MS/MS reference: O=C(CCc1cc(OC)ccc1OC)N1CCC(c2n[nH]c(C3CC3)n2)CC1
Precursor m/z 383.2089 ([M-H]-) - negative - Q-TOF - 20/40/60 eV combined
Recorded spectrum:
121.030/5(C7H5O2-) 134.072/6(C7H8N3-) 147.081/4(C10H11O-) 189.115/8(C10H13N4-) 191.130/100(C10H15N4-) 368.186/9(C20H24N4O3-) 383.210/65(C21H27N4O3-)
CCS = 193.0
